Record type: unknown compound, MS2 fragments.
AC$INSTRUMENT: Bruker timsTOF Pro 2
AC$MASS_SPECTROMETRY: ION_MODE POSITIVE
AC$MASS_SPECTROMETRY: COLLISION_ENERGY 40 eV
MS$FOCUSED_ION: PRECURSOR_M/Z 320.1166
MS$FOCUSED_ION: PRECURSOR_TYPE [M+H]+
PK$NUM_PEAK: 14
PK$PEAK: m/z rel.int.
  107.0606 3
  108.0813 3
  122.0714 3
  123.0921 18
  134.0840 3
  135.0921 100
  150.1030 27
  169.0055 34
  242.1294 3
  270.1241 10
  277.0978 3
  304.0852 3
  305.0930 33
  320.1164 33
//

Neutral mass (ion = [M+H]+): 320.1166 - 1.0073 = 319.1093 Da.
Taking C16H18ClN3O2 from the 54 candidates at 10 ppm (+1.8 ppm error, RDBE 9).
Proposed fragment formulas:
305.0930 C15H16ClN3O2+, loss of a methyl radical (CH3)
169.0055 C8H6ClO2+, loss of C8H13N3
150.1030 C8H12N3+, loss of C8H7ClO2
135.0921 C8H11N2+, loss of C8H8ClNO2
123.0921 C7H11N2+, loss of C9H8ClNO2
For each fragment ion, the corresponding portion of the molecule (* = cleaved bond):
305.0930 *Oc1ccc(C(=O)NCc2cnc3n2CCCC3)cc1Cl
169.0055 *C(=O)c1ccc(OC)c(Cl)c1
150.1030 *NCc1cnc2n1CCCC2
135.0921 *Cc1cnc2n1CCCC2
Assigned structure c1(OC)ccc(C(=O)NCc2cnc3n2CCCC3)cc1Cl; molecular formula C16H18ClN3O2.
